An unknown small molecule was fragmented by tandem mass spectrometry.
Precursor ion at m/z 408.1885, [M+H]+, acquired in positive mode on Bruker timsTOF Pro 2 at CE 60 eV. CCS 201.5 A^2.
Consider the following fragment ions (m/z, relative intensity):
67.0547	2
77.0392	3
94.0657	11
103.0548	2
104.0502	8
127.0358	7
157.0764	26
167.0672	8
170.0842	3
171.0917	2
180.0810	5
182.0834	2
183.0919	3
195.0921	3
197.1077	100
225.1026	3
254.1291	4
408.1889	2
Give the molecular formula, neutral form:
C24H23F2N3O
Inferred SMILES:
c1nc(-c2ccccc2)n2c1CC(C(=O)N1CCc3c(F)cc(F)cc3C1C)CC2
